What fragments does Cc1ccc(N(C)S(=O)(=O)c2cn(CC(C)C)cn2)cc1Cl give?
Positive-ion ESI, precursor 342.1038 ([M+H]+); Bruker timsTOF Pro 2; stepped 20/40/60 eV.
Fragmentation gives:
120.0811 = 10
125.1077 = 5
140.0265 = 3
154.0422 = 51
155.0501 = 100
342.1041 = 16
